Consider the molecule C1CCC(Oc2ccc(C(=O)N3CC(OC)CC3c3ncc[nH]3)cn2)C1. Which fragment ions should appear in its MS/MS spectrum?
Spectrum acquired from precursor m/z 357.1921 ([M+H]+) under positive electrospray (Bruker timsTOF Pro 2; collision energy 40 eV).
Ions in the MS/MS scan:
	69.045: 0.06
	94.029: 0.06
	95.061: 0.04
	100.076: 0.05
	119.061: 0.68
	122.024: 1.00
	136.088: 0.02
	163.051: 0.03
	168.114: 0.06
	195.077: 0.04
Ion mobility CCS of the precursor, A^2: 196.1
